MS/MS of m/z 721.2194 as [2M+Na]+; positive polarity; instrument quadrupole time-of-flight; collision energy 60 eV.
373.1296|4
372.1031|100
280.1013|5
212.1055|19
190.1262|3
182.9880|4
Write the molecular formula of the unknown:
C18H20FNO3S
Name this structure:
N-[2-(2-fluorobenzenesulfonyl)ethyl]-3-(3-methylphenyl)propanamide
Predicted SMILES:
c1ccc(F)c(S(=O)(=O)CCNC(=O)CCc2cccc(C)c2)c1
